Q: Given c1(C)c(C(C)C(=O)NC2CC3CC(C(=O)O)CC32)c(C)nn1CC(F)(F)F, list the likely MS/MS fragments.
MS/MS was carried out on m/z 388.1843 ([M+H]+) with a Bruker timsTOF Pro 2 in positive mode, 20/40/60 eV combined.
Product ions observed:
Mass,RA
77.039,10
91.054,11
93.070,19
110.097,2
135.092,3
150.053,6
165.079,3
185.089,2
205.095,100
233.090,5
250.116,6
276.132,6
342.179,18
370.174,11
388.184,66
